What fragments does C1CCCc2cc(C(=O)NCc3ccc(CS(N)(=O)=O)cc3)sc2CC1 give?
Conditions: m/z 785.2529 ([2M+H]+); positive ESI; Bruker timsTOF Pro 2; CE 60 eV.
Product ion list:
"312.142","100" = C19H22NOS+
"193.068","52" = C11H13OS+
"165.074","16" = C10H13S+
"167.089","10" = C10H15S+
"105.070","7" = C8H9+
"184.042","4" = C8H10NO2S+
Ion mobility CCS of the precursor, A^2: 269.4
